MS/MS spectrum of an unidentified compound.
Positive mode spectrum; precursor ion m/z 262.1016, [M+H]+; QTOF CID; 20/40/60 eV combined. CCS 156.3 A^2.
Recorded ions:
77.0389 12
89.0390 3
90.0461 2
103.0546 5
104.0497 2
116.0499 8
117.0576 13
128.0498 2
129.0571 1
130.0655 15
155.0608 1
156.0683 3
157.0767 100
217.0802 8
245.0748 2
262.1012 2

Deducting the [M+H]+ adduct from the precursor gives 262.1016 - 1.0073 = 261.0943 Da.
Mass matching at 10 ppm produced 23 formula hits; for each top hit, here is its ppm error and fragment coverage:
C8H10F3N7 -2.5 ppm, 94%
C13H15N3OS +2.8 ppm, 98%
C18H12FN -4.0 ppm, 34%
Alternative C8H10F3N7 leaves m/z 217.0802 unexplained; C13H15N3OS annotates it as C12H13N2S+.
The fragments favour C13H15N3OS (+2.8 ppm; RDBE 8).
Annotated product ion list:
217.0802 C12H13N2S+, loss of formamide (or NH3 + CO) (CH3NO)
157.0767 C10H9N2+, loss of C3H7NOS
156.0683 C10H8N2+, loss of C3H8NOS
77.0389 C6H5+, loss of C7H11N3OS; phenyl
Substructure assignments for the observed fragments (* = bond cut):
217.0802 *C(C)SCc1ccn(-c2ccccc2)n1
157.0767 *Cc1ccn(-c2ccccc2)n1
156.0683 *Cc1ccn(-c2ccccc2)n1
77.0389 *c1ccccc1
Compound: CC(SCc1ccn(-c2ccccc2)n1)C(N)=O; Formula: C13H15N3OS
